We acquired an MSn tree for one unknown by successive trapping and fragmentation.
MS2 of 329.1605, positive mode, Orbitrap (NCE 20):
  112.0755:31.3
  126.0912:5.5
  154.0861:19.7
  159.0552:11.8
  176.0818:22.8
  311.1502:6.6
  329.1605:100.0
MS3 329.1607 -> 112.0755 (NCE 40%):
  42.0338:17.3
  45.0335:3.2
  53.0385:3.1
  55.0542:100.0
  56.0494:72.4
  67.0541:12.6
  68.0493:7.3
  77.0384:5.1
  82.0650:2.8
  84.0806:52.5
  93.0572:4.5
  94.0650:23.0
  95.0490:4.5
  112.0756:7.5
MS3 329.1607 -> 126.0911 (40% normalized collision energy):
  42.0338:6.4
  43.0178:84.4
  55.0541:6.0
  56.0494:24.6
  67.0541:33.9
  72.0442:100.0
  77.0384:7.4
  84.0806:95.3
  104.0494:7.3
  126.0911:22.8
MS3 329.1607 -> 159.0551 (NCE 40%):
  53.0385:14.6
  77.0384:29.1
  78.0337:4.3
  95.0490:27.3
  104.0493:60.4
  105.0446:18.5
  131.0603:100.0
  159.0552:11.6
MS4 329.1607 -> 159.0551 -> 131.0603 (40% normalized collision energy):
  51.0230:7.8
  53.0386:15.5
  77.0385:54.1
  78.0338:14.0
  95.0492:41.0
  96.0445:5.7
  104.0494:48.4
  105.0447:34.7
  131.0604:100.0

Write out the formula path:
C17H21N4O3+ -(C11H11N3O2)-> C6H10NO+
C17H21N4O3+ -(C10H9N3O2)-> C7H12NO+
C17H21N4O3+ -(C8H14N2O2)-> C9H7N2O+ -(CO)-> C8H7N2+
Selected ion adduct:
[M+H]+
Molecular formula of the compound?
C17H20N4O3
Predicted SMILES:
c1coc(-c2nccnc2CNC(=O)C2CCN(C(C)=O)CC2)c1
